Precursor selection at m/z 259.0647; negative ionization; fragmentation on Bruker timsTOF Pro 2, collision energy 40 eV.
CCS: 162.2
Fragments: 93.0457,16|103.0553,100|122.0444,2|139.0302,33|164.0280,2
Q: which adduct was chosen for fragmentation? [M-H]-. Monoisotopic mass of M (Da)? 260.0716. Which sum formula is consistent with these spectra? C14H13ClN2O. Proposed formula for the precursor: C14H12ClN2O-. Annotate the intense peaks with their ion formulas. 103.0553 C8H7-; 93.0457 C5H5N2-. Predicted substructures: amide; benzene ring; pyridine; aryl chloride. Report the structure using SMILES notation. CC(C(=O)Nc1cccnc1)c1ccc(Cl)cc1.
